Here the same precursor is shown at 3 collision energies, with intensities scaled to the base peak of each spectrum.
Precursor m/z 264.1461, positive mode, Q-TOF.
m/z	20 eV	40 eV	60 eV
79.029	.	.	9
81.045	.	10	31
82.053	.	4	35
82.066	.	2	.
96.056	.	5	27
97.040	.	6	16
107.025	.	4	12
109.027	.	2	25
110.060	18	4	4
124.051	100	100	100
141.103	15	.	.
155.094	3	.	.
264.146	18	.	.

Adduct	[M+H]+
Fragments	141.103 C7H13N2O+; 124.051 C5H6N3O+; 110.060 C6H8NO+; 107.025 C5H3N2O+; 96.056 C4H6N3+; 82.053 C4H6N2+; 81.045 C4H5N2+
Formula	C12H17N5O2
Smiles	Cc1noc(C)c1CN(C)C(=O)Nc1cnn(C)c1
